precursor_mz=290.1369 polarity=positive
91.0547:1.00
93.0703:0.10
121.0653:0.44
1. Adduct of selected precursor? [M+H]+
2. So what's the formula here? C14H18F3NO2
3. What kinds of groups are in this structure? alcohol; methoxy; tertiary amine; benzene ring; piperidine; trifluoromethyl
4. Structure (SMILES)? COc1ccccc1CN1CCC(O)(C(F)(F)F)CC1
5. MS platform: Bruker timsTOF Pro 2
6. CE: 40 eV
7. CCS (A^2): 158.3
